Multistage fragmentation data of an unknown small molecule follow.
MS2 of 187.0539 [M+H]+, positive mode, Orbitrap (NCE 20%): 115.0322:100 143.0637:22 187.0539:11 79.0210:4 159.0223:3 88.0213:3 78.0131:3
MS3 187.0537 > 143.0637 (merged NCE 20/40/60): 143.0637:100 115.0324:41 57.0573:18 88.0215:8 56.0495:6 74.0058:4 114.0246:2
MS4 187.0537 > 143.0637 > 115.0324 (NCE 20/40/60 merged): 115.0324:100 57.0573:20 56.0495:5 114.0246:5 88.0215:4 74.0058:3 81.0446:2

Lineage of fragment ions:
C7H11N2O2S+ -(CO2)-> C6H11N2S+ -(C2H4)-> C4H7N2S+
Q: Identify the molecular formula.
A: C7H10N2O2S
Q: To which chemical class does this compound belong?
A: Azoles / Imidazoles
Q: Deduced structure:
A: CCOC(=O)n1ccn(C)c1=S
Q: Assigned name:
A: Carbimazole
